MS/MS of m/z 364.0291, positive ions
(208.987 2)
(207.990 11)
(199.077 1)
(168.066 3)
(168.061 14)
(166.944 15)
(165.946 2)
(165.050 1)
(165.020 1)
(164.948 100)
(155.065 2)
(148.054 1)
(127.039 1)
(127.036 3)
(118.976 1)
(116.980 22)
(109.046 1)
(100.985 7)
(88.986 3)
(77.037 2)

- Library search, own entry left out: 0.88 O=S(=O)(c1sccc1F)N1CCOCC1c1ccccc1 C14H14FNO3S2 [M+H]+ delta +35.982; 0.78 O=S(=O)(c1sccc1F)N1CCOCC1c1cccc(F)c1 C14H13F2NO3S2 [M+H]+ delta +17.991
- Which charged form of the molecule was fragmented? [M+H]+
- So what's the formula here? C14H12F3NO3S2
- Which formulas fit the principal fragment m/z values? 207.990 C6H7FNO2S2+; 168.061 C9H8F2N+; 164.948 C4H2FO2S2+; 100.985 C4H2FS+
- Are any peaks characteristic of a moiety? 77.037 = phenyl
- Inferred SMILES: O=S(=O)(c1sccc1F)N1CCOCC1c1cc(F)cc(F)c1
- Instrument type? Bruker timsTOF Pro 2
- Collision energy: 40 eV
- CCS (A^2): 163.4
